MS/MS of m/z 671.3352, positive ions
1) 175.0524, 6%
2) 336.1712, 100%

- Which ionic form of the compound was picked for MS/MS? [2M+H]+
- What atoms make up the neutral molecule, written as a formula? C20H21N3O2
- Write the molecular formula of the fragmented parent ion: C40H43N6O4+
- What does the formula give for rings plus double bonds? 12
- Which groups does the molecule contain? amide; benzene ring; imidazole
- Assigned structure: CC1CN(C(=O)c2ccc3c(c2)[nH]c(=O)n3C)CCc2ccccc21
- Instrument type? Bruker timsTOF Pro 2
- Collision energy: 40 eV
- Collision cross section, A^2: 250.3
